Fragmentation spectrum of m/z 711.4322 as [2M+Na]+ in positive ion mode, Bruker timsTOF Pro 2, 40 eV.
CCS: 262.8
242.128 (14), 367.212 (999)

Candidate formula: C19H28N4O2. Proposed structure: CCc1ccnc(C(=O)N2CCN(C(=O)NC3CCCCC3)CC2)c1.
